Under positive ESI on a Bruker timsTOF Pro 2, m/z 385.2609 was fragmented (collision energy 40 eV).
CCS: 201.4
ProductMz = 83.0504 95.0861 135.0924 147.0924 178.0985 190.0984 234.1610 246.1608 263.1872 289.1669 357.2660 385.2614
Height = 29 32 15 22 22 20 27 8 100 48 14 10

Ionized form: [M+H]+. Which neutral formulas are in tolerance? C22H32N4O2 (+2.9 ppm), C17H32F4N4O (+6.2 ppm), C17H30F2N8 (-6.6 ppm), C15H29FN10O (+6.9 ppm), C12H36N10S2 (-7.7 ppm); 38 CHNOPSFCl formulas within 10 ppm. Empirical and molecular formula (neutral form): C22H32N4O2. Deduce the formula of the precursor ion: C22H33N4O2+. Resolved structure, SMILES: Cn1cncc1C1CN(C(=O)C(C2CC2)C2CC2)CC1CNC(=O)C1(C)CC1.
